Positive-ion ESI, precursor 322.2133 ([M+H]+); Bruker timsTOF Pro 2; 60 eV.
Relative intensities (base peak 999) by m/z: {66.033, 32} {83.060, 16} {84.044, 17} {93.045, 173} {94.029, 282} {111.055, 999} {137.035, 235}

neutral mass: 321.2052
precursor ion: C17H28N3O3+
fragments: 137.035 C6H5N2O2+; 111.055 C5H7N2O+; 94.029 C5H4NO+
formula: C17H27N3O3
rdbe: 6
groups: alcohol, urea, pyridine
smiles: O(CC1CCCCC1)c1cccnc1NC(=O)NC(CC)CO
name: 1-[3-(cyclohexylmethoxy)pyridin-2-yl]-3-(1-hydroxybutan-2-yl)urea
